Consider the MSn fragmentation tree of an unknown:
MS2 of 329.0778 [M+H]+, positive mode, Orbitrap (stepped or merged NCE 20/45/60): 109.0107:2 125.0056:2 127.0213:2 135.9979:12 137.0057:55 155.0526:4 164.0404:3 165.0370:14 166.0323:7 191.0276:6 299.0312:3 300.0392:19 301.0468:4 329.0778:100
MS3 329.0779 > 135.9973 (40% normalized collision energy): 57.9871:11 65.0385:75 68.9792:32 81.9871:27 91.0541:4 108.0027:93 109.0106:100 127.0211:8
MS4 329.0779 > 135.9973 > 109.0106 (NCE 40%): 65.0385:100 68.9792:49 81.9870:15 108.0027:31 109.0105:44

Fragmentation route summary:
C17H17N2OS2+ -(C10H13N2S)-> C7H4OS+
1. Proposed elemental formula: C17H16N2OS2
2. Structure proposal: CCSc1cccc(C(=O)Nc2ccc3nc(C)sc3c2)c1
